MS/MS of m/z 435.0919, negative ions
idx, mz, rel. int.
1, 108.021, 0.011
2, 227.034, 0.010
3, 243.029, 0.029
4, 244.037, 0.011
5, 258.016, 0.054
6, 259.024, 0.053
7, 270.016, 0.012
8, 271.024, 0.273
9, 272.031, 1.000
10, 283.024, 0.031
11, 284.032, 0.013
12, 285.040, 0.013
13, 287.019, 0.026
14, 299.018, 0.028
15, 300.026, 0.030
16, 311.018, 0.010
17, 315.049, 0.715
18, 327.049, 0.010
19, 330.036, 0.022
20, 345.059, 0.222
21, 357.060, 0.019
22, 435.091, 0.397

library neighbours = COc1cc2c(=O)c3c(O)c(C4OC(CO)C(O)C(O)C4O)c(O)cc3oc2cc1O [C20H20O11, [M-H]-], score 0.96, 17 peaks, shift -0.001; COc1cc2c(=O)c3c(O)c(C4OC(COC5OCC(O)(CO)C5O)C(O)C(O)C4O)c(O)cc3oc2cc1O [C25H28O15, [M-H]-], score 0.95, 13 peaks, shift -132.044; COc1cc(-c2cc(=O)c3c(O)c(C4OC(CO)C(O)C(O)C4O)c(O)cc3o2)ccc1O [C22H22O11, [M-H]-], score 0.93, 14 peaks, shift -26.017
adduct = [M-H]-
formula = C20H20O11
class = Benzopyrans / 1-benzopyrans
smiles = COc1c(O)ccc2c(=O)c3c(O)c(C4OC(CO)C(O)C(O)C4O)c(O)cc3oc12
name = Irisxanthone
instrument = Orbitrap ID-X
collision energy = stepped or merged NCE 20/30/60
